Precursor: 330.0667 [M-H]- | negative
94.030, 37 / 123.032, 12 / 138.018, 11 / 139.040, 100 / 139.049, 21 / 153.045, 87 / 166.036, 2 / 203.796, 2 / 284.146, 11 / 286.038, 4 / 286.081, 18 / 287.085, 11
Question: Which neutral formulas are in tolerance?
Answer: C17H9F4N3 (+2.2 ppm), C13H17NO7S (+4.2 ppm), C11H20ClF2N3S2 (-4.7 ppm); 73 CHNOPSFCl formulas within 10 ppm
Question: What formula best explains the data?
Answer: C13H17NO7S
Question: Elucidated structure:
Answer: o1c(S(=O)(=O)N2CCCC(C(=O)O)C2)cc(C(=O)OC)c1C
Question: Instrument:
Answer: Bruker timsTOF Pro 2
Question: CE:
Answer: 40 eV
Question: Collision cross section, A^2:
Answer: 178.4
